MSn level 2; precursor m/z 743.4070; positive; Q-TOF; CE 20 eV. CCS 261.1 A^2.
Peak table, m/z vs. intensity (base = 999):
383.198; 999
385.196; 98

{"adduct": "[2M+Na]+", "formula": "C17H32N2O4S"}
